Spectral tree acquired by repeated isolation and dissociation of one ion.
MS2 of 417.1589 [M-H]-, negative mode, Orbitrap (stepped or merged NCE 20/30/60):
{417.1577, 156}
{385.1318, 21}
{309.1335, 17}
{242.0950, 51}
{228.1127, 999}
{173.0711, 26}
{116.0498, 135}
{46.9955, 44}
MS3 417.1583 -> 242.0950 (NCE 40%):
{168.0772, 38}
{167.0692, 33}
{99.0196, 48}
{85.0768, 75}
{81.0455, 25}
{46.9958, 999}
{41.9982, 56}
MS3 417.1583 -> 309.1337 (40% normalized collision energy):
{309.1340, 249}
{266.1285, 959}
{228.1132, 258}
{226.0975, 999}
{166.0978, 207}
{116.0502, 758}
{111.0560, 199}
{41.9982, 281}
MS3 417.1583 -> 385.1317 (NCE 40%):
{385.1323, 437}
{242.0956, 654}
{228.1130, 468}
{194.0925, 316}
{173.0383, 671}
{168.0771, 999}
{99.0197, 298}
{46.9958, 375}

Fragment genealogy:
C20H25N4O4S- -(CH4O)-> C19H21N4O3S-
What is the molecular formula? C20H26N4O4S
What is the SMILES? COC(=O)C(CCSC)NC(=O)N1CCN(C(=O)c2c[nH]c3ccccc23)CC1
